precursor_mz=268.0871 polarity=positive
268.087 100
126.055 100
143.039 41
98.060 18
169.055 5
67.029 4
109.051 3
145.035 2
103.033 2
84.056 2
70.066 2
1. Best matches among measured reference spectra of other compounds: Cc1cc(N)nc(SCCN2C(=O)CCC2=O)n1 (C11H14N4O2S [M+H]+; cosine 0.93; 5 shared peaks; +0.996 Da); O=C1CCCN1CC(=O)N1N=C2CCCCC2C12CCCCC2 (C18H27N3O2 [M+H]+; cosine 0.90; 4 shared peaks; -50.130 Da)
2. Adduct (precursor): [M+H]+
3. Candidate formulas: C18H9N3 (+0.7 ppm), C10H13N5O2S (+3.1 ppm), C9H17NO6S (+8.1 ppm), C12H14ClN3O2 (+8.9 ppm); 23 CHNOPSFCl formulas within 10 ppm
4. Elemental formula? C10H13N5O2S
5. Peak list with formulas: 143.039 C4H7N4S+, 126.055 C6H8NO2+, 98.060 C5H8NO+
6. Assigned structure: Nc1cc(N)nc(SCCN2C(=O)CCC2=O)n1
7. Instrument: Bruker timsTOF Pro 2
8. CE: 20/40/60 eV combined
9. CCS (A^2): 155.4
